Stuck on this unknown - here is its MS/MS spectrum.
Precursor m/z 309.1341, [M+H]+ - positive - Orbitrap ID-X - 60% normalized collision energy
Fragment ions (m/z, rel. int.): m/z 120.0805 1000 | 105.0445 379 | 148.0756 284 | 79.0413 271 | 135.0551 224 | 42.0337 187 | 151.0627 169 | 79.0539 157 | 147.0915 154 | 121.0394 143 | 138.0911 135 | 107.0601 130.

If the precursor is [M+H]+, then M = 309.1341 - 1.0073 = 308.1268 Da.
20 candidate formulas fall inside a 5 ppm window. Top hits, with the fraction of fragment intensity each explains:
C17H16N4O2 -1.6 ppm, 100%
C8H18FN8O2P -2.0 ppm, 100%
C12H16F4N4O +2.6 ppm, 95%
C10H13FN10O +3.4 ppm, 95%
Parsimony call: C17H16N4O2 (-1.6 ppm, RDBE 12) beats C8H18FN8O2P, which covers the fragments equally but needs more heteroatom kinds.
Proposed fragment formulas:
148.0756 C9H10NO+, loss of C8H7N3O
147.0915 C9H11N2+, loss of C8H6N2O2
120.0805 C8H10N+, loss of C9H7N3O2
79.0539 C6H7+, loss of C11H10N4O2
79.0413 C5H5N+, loss of C12H12N3O2
42.0337 C2H4N+, loss of C15H13N3O2
Fragments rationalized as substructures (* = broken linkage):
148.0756 *C(=O)c1cccc(N(C)C)c1
120.0805 *c1cccc(N(C)C)c1
79.0539 *c1cccc(*)c1
79.0413 *c1cccnc1
Identified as 3-(DIMETHYLAMINO)-N-[3-(PYRIDIN-3-YL)-1,2-OXAZOL-5-YL]BENZAMIDE (C17H16N4O2); SMILES: CN(C)c1cccc(C(=O)Nc2cc(-c3cccnc3)no2)c1
